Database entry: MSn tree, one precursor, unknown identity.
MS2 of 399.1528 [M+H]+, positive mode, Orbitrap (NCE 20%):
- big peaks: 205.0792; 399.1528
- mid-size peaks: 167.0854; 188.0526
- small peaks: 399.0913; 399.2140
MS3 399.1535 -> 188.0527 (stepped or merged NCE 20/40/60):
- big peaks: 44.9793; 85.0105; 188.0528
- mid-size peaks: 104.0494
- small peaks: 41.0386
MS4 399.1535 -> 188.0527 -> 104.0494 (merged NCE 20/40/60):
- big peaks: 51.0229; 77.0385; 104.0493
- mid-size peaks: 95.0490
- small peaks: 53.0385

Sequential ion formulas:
C25H23N2OS+ -(C14H13NO)-> C11H10NS+ -(C4H4S)-> C7H6N+
formula: C25H22N2OS
smiles: O=C(NCCc1csc(-c2ccccc2)n1)C(c1ccccc1)c1ccccc1
